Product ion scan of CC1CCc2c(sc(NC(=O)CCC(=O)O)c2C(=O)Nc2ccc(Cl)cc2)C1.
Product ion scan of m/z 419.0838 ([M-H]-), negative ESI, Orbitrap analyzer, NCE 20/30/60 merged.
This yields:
(99.008 11);
(139.058 10);
(166.068 96);
(257.047 14);
(285.078 85);
(319.066 100);
(401.071 14);
(419.082 19)
